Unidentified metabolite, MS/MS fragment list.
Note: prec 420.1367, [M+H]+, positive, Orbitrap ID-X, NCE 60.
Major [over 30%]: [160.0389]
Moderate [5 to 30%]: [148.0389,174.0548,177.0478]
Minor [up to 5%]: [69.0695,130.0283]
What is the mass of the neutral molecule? 419.1304
Write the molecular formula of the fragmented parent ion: C23H22N3O3S+
Write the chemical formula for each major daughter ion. 177.0478 C9H9N2S+, 174.0548 C10H8NO2+, 160.0389 C9H6NO2+, 148.0389 C8H6NO2+
State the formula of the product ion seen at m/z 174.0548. C10H8NO2+
Single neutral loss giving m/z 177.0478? C14H13NO3
Proposed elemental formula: C23H21N3O3S
Total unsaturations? 15
Q: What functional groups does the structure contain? amide; imide; benzene ring; thiazole
SMILES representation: O=C(Nc1nc(-c2ccccc2)cs1)C(CC(C)C)N1C(=O)c2ccccc2C1=O
